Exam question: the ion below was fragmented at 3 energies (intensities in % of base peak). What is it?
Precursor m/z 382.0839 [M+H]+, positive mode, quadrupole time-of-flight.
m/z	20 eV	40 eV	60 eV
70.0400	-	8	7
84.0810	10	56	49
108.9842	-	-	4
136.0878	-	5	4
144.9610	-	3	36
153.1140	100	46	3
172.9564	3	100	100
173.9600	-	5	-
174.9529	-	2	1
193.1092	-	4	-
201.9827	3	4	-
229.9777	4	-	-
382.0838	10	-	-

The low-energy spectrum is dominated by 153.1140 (C7H13N4+), the high-energy spectrum by 172.9564 (C7H3Cl2O+).
Formula	C16H17Cl2N5O2
Smiles	O=C(NCC(=O)N1CCCCC1c1nc[nH]n1)c1ccc(Cl)c(Cl)c1
Name	3,4-dichloro-N-{2-oxo-2-[2-(1H-1,2,4-triazol-3-yl)piperidin-1-yl]ethyl}benzamide
